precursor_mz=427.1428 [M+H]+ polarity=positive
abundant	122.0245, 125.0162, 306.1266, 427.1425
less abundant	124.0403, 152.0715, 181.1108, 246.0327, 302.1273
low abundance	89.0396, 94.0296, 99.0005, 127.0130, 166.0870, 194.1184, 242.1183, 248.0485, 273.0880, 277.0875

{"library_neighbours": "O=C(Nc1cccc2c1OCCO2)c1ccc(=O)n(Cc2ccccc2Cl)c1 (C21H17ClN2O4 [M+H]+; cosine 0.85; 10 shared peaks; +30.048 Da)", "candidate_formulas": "C21H28ClO5P (-1.8 ppm), C23H23ClN2O4 (+2.1 ppm), C27H17F3N2 (+2.7 ppm), C20H25F2N2O2PS (+3.0 ppm), C14H27N4O7PS (+4.0 ppm); 229 CHNOPSFCl formulas within 10 ppm", "formula": "C23H23ClN2O4", "precursor_ion": "C23H24ClN2O4+", "diagnostic_ions": "125.0162 = chlorobenzyl", "smiles": "c1cc(C(=O)Nc2cc(OCC)ccc2OCC)cn(Cc2ccccc2Cl)c1=O", "name": "1-[(2-chlorophenyl)methyl]-N-(2,5-diethoxyphenyl)-6-oxo-1,6-dihydropyridine-3-carboxamide", "instrument": "Bruker timsTOF Pro 2", "collision_energy": "20/40/60 eV combined", "ccs": "200.9"}
